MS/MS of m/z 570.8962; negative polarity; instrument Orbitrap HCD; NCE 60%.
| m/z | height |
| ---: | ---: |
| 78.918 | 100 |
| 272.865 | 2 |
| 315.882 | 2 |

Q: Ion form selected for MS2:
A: [M-H]-
Q: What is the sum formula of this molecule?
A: C16H8Br2F6N6O
Q: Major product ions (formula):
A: 78.918 Br-
Q: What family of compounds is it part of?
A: Organoheterocyclic compounds > Azoles > Tetrazoles
Q: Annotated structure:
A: O=C(Nc1cc(C(F)(F)F)cc(C(F)(F)F)c1)Nc1c(Br)cc(Br)cc1-c1nn[nH]n1
